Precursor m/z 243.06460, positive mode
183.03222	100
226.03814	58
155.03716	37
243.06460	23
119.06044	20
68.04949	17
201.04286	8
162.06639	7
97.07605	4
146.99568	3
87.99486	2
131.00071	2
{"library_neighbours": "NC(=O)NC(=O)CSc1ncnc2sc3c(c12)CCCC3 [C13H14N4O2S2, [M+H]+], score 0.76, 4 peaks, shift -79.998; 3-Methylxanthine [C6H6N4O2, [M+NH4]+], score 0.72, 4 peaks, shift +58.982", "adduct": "[M+H]+", "candidate_formulas": "C9H11ClN4O2 (+1.1 ppm), C12H12F2OS (-1.5 ppm), C8H11N4O3P (+1.8 ppm), C14H10O4 (-2.4 ppm); 12 CHNOPSFCl formulas within 5 ppm", "formula": "C9H11ClN4O2", "groups": "pyrimidine, aryl chloride", "smiles": "N=C1CCCN1Cc1nc(O)nc(O)c1Cl", "name": "Tipiracil", "instrument": "Orbitrap ID-X", "collision_energy": "merged NCE 20/30/60"}
